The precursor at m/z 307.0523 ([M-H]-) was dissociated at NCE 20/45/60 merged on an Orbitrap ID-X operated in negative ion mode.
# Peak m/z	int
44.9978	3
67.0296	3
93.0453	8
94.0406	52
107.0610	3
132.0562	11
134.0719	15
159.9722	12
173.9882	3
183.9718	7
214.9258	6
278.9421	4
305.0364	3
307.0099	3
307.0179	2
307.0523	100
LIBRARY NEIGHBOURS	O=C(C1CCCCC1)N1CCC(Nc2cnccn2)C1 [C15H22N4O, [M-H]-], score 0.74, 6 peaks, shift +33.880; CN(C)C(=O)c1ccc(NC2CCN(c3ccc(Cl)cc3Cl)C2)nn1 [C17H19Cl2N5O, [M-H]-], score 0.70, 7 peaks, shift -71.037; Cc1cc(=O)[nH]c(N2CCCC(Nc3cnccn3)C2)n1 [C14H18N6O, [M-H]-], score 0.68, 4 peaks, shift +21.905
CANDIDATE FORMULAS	C14H14Cl2N4 (+0.1 ppm), C18H13O3P (-2.1 ppm), C19H13ClO2 (-2.7 ppm); 40 CHNOPSFCl formulas within 5 ppm
FORMULA	C14H14Cl2N4
FRAGMENTS	183.9718 C8H4Cl2N-; 159.9722 C6H4Cl2N-; 134.0719 C7H8N3-; 132.0562 C7H6N3-; 94.0406 C4H4N3-; 93.0453 C5H5N2-
SMILES	Clc1ccc(N2CCC(Nc3cnccn3)C2)cc1Cl
